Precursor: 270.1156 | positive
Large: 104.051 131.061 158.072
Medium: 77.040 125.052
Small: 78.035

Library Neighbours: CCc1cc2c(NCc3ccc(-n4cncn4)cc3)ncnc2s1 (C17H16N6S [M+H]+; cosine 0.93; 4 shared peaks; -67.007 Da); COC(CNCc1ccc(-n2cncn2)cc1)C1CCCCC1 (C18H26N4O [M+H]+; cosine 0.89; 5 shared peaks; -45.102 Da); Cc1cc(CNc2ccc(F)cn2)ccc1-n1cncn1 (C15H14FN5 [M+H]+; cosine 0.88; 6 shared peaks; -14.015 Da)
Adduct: [M+H]+
Neutral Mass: 269.1077
Formula: C14H12FN5
Precursor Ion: C14H13FN5+
Fragments: 158.072 C9H8N3+, 125.052 C6H6FN2+, 104.051 C7H6N+, 78.035 C5H4N+, 77.040 C6H5+
Diagnostic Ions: 77.040 = phenyl
Groups: benzene ring; pyridine; aryl fluoride
Name: 3-fluoro-N-{[4-(1H-1,2,4-triazol-1-yl)phenyl]methyl}pyridin-2-amine
Smiles: Fc1cccnc1NCc1ccc(-n2cncn2)cc1
Instrument: Bruker timsTOF Pro 2
Collision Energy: 40 eV
Ccs: 163.2
